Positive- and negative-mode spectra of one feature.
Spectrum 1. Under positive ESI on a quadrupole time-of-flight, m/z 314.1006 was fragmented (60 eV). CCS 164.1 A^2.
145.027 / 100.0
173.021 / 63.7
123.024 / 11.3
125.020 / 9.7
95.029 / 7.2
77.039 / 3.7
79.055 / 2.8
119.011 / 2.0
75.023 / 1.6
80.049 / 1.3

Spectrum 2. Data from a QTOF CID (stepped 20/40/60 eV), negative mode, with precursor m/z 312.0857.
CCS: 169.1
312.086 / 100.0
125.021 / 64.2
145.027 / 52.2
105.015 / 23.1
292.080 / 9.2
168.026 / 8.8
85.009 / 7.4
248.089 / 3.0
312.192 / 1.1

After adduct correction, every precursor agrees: 313.0933 from 314.1006 as [M+H]+; 313.0930 from 312.0857 as [M-H]-.
{"formula": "C15H14F3NO3", "fragments": "from the [M+H]+ precursor, 173.021 C8H4F3O+; 145.027 C7H4F3+; 125.020 C7H3F2+; 123.024 C7H4FO+; 95.029 C6H4F+", "smiles": "O=C(O)C1CC2CCC1N2C(=O)c1ccc(C(F)F)cc1F"}
